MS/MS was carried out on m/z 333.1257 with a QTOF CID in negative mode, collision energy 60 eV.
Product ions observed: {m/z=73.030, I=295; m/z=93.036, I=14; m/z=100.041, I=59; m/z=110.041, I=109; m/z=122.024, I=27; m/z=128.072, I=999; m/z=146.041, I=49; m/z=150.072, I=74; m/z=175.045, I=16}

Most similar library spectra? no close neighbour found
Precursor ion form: [M-H]-
Formulas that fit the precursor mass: C17H19FN2O4 (+0.3 ppm), C15H21F3N2OS (+0.9 ppm), C13H24ClN4O2P (+1.3 ppm), C13H18N8OS (+1.6 ppm), C18H20F2N2S (+4.3 ppm); 64 CHNOPSFCl formulas within 10 ppm
Assigned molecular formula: C17H19FN2O4
Structure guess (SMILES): CC(C(=O)O)N(C(=O)C1CCN(c2ccc(F)cc2)C1=O)C1CC1
